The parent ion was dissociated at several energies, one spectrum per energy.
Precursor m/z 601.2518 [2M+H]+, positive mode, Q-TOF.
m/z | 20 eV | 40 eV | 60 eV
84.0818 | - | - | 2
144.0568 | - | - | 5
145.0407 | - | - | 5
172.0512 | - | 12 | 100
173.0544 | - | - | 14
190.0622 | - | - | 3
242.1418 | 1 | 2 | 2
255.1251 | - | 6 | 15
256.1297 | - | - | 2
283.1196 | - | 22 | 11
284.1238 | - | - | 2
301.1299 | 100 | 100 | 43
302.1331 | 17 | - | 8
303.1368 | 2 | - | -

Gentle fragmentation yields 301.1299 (C15H17N4O3+) as the main ion, while stronger fragmentation makes 172.0512 (C9H6N3O+) the main ion.
Fragment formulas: 301.1299 C15H17N4O3+, 283.1196 C15H15N4O2+, 255.1251 C14H15N4O+, 172.0512 C9H6N3O+
Chemical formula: C15H16N4O3
Translate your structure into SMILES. C(=O)(O)C1CCCN(C(=O)c2cccc(-n3cncn3)c2)C1
